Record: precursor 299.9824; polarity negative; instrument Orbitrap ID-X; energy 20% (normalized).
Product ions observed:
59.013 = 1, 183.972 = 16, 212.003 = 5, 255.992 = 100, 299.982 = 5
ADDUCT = [M-H]-
NEUTRAL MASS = 300.9909
PRECURSOR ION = C12H8Cl2NO4-
FORMULA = C12H9Cl2NO4
CLASS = Indolecarboxylic acids and derivatives
SMILES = Clc1cc(Cl)cc2[nH]c(C(=O)O)c(CCC(=O)O)c12
